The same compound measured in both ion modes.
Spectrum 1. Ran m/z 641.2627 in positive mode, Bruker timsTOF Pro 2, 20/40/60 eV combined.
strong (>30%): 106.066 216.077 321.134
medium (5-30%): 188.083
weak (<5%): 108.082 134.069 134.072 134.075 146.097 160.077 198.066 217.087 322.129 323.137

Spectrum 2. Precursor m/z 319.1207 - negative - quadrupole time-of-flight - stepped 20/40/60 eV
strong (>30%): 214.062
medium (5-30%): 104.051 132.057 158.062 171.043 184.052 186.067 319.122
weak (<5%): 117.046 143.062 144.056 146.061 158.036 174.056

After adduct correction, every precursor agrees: 320.1277 from 641.2627 as [2M+H]+; 320.1280 from 319.1207 as [M-H]-.
FORMULA	C18H16N4O2
FRAGMENTS	from the [2M+H]+ precursor, 321.134 C18H17N4O2+, 216.077 C11H10N3O2+, 188.083 C10H10N3O+, 106.066 C7H8N+
NAME	N-(2H-indazol-6-yl)-5-oxo-1-phenylpyrrolidine-3-carboxamide
SMILES	c1[nH]nc2cc(NC(=O)C3CC(=O)N(c4ccccc4)C3)ccc12
